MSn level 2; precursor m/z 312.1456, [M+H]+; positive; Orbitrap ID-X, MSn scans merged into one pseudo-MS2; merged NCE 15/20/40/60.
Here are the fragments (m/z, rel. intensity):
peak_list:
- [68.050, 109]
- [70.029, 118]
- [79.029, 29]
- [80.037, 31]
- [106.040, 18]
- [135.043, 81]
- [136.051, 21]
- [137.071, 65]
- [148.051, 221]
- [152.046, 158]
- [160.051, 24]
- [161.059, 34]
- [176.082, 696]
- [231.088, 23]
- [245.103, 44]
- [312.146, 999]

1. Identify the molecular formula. C16H17N5O2
2. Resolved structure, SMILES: O=C(Nc1cnc(CC2CC2)nc1)c1cc(=O)[nH]c(C2CC2)n1
